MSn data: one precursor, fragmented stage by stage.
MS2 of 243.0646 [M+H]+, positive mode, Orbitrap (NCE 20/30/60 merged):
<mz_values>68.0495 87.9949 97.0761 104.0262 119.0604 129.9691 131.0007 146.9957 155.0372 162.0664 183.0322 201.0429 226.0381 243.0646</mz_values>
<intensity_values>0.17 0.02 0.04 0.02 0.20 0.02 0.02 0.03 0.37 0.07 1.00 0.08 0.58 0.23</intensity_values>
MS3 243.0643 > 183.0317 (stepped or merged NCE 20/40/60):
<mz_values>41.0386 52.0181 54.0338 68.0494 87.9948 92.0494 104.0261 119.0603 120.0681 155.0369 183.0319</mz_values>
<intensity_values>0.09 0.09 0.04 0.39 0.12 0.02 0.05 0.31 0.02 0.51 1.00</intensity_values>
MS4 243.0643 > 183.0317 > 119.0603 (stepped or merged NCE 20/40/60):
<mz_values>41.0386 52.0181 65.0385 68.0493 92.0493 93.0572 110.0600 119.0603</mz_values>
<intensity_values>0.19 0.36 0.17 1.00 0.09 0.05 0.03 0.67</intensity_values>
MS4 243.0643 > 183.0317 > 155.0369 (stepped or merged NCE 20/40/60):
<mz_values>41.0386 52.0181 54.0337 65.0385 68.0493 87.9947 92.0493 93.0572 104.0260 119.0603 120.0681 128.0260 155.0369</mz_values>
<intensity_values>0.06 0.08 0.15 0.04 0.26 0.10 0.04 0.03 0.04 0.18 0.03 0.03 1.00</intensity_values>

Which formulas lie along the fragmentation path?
C9H12ClN4O2+ -(CH4N2O)-> C8H8ClN2O+ -(CO)-> C7H8ClN2+
1. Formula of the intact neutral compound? C9H11ClN4O2
2. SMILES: N=C1CCCN1Cc1nc(O)nc(O)c1Cl
3. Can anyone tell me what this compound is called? Tipiracil
